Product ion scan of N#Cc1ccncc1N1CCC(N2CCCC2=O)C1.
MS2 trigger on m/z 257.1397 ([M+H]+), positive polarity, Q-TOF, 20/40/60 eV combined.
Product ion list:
-----
• 86.061   2.7% C4H8NO+
• 103.030   4.9% C6H3N2+
• 105.045   4.6% C6H5N2+
• 126.092   4.8% C7H12NO+
• 128.050   2.6% C9H6N+
• 130.044   7.6%
• 132.057   13.3% C7H6N3+
• 144.058   5.3% C8H6N3+
• 145.076   11.8% C9H9N2+
• 155.061   30.3% C10H7N2+
• 157.065   5.1%
• 170.072   4.9% C10H8N3+
• 171.078   2.6%
• 172.088   25.7% C10H10N3+
• 229.110   2.8% C12H13N4O+
• 257.141   100.0% C14H17N4O+
-----
CCS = 160.8
